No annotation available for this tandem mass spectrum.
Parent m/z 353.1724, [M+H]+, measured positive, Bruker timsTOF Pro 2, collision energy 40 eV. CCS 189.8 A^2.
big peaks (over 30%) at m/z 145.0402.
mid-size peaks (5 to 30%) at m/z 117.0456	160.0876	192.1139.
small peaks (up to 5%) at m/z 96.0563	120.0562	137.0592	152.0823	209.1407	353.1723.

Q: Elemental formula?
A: C18H20N6O2
Q: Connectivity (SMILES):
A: C1(CNC(=O)c2cnc3[nH]ccc3c2)CC(OC)CN1c1ccncn1
